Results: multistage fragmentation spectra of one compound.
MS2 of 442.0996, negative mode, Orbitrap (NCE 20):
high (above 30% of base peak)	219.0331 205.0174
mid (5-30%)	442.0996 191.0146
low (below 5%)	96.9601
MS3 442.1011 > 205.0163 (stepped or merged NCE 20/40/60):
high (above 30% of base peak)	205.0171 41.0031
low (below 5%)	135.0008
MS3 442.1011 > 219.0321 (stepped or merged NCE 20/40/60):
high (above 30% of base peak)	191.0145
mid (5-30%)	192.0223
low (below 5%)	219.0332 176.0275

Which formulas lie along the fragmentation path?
C22H21ClN3O3S- -(C12H15NO2S)-> C10H6ClN2O-
C22H21ClN3O3S- -(C11H13NO2S)-> C11H8ClN2O-
1. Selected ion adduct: [M-H]-
2. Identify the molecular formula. C22H22ClN3O3S
3. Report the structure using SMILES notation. O=c1ccc(-c2ccc(Cl)cc2)nn1CCNS(=O)(=O)c1ccc2c(c1)CCCC2
